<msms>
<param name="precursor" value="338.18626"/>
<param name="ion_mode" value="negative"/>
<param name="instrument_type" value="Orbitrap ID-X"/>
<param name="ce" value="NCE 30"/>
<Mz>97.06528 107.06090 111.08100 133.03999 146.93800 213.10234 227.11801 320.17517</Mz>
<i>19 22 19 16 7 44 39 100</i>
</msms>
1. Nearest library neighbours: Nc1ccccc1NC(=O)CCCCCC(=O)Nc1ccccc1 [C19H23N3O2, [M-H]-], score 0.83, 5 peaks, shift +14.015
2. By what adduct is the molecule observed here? [M-H]-
3. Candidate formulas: C15H25F4N3O (+0.5 ppm), C12H29N5O4S (-1.4 ppm), C14H30ClN3O4 (+3.1 ppm), C20H25N3O2 (-3.4 ppm), C11H27FN7O2P (-3.7 ppm); 14 CHNOPSFCl formulas within 5 ppm
4. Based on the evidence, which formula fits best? C20H25N3O2
5. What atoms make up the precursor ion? C20H24N3O2-
6. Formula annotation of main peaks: 320.17517 C20H22N3O-; 227.11801 C14H15N2O-; 213.10234 C13H13N2O-; 133.03999 C7H5N2O-; 111.08100 C7H11O-; 107.06090 C6H7N2-; 97.06528 C6H9O-
